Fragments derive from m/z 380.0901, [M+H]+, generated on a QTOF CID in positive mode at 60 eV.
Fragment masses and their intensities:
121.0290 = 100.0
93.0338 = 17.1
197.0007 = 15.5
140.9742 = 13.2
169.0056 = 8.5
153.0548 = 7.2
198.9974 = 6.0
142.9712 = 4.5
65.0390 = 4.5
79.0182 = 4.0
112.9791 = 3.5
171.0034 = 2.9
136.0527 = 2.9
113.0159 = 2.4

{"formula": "C18H18ClNO6", "groups": "ester, amide, methoxy, benzene ring, furan, aryl chloride", "smiles": "COC(=O)c1cc(CN(C)C(=O)c2cc(Cl)c3c(c2)OCCO3)oc1C"}
